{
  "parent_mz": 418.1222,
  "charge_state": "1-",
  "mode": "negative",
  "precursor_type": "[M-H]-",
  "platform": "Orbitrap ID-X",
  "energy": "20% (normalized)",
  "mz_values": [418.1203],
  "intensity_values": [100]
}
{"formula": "C20H19F2N3O5"}
